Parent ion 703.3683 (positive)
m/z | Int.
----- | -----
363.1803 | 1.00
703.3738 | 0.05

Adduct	[2M+Na]+
Formula	C19H24N4O2
Precursor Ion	C38H48N8NaO4+
Instrument	Bruker timsTOF Pro 2
Collision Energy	20/40/60 eV combined
Ccs	254.9
